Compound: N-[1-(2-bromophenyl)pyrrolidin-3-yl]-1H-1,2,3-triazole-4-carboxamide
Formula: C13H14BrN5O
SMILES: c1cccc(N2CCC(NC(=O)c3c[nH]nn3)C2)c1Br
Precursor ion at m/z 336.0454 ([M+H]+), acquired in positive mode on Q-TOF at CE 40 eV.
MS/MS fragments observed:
>30% at m/z 181.961 [C7H5BrN+]	183.976 [C7H7BrN+]	224.007 [C10H11BrN+].
5-30% at m/z 117.058 [C8H7N+]	130.066 [C9H8N+]	143.074 [C10H9N+]	144.082 [C10H10N+]	145.089 [C10H11N+]	154.950 [C6H4Br+]	221.992 [C10H9BrN+].
<5% at m/z 96.020 [C3H2N3O+]	104.050 [C7H6N+]	118.066 [C8H8N+]	267.014 [C11H12BrN2O+].
